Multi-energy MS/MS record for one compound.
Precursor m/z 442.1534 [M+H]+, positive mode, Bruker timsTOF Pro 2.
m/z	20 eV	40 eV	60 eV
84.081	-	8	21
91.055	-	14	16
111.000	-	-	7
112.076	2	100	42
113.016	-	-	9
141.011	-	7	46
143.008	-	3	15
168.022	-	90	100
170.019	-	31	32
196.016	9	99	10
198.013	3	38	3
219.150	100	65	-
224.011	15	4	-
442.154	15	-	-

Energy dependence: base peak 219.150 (C13H19N2O+) at low CE -> 168.022 (C8H7ClNO+) at high CE.
Question: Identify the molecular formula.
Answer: C23H24ClN3O4
Question: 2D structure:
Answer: O=C(NCc1ccccc1)C1CCN(C(=O)CN2C(=O)COc3ccc(Cl)cc32)CC1
